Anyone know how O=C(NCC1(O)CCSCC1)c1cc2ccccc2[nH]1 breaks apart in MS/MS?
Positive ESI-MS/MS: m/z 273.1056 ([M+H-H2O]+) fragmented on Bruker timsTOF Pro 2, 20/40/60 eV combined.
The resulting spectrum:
```
77.0385 6 "C6H5+"
89.0396 34
113.0419 22 "C6H9S+"
116.0488 19 "C8H6N+"
118.0648 7 "C8H8N+"
130.0534 4 "C8H6N2+"
144.0449 100 "C9H6NO+"
156.0464 4 "C7H10NOS+"
273.1068 11 "C15H17N2OS+"
```
